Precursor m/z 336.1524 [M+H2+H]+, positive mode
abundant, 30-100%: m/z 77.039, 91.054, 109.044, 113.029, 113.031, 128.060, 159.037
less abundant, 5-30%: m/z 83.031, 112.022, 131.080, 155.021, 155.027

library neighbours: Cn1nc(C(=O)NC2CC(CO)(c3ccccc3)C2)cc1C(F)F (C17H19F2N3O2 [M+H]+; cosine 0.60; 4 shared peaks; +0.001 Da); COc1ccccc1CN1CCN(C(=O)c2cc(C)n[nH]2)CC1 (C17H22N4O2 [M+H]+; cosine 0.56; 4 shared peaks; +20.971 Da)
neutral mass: 333.1311
candidate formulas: C9H19ClF3N7O (+0.9 ppm), C12H20F5N3S (-1.0 ppm), C11H23Cl2F2N5 (-1.2 ppm), C17H20FN3OS (-4.9 ppm), C13H23ClF3NO3 (-7.2 ppm); 54 CHNOPSFCl formulas within 10 ppm
formula: C17H20FN3OS
diagnostic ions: 109.044 = fluorobenzyl; 91.054 = benzyl/tropylium; 77.039 = phenyl
smiles: Cc1ncc(CNC(=O)N(Cc2ccccc2F)C2CCC2)s1
instrument: Bruker timsTOF Pro 2
collision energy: 60 eV
ccs: 178.7
